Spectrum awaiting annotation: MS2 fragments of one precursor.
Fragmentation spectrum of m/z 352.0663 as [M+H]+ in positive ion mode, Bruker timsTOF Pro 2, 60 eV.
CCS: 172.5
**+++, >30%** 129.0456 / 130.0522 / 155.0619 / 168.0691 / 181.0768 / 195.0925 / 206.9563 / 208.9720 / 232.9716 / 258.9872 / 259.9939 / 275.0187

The [M+H]+ assignment implies a neutral mass of 352.0663 - 1.0073 = 351.0590 Da.
The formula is C15H18BrN3O2 (+2.2 ppm, RDBE 8).
Proposed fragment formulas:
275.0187 C13H12BrN2+, loss of C2H7NO2
258.9872 C12H8BrN2+, loss of C3H11NO2
206.9563 C8H4BrN2+, loss of C7H15NO2
195.0925 C13H11N2+, loss of C2H8BrNO2
181.0768 C12H9N2+, loss of C3H10BrNO2
Taken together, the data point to N1(c2ccc(C#N)cc2Br)CCCC(O)(CC(=O)NC)C1 (C15H18BrN3O2).
